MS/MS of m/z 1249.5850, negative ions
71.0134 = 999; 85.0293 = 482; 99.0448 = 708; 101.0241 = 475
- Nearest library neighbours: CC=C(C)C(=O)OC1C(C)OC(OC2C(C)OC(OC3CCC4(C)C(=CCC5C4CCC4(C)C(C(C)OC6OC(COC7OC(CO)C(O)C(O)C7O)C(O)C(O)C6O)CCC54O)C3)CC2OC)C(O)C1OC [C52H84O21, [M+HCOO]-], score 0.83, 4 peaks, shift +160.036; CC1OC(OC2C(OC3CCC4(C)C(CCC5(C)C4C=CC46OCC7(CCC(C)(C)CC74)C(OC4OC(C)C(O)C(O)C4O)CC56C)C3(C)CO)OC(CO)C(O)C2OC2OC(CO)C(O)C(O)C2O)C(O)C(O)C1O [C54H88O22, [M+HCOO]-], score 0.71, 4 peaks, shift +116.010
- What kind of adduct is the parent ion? [M+HCOO]-
- Which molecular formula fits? C58H92O26
- Precursor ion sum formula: C59H93O28-
- Peak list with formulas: 101.0241 C4H5O3-; 99.0448 C5H7O2-; 85.0293 C4H5O2-; 71.0134 C3H3O2-
- Any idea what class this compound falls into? Terpene glycosides
- Enter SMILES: CC=C(C)C(=O)OC1CC(C)(C)CC2C3=CCC4C5(C)CCC(OC6OC(C(=O)O)C(O)C(O)C6OC6OC(CO)C(O)C(OC7OCC(O)C(O)C7OC7OC(CO)C(O)C(O)C7O)C6O)C(C)(C)C5CCC4(C)C3(C)C(O)C(O)C12CO
- Instrument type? Orbitrap ID-X
- Energy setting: NCE 15/20/60 merged
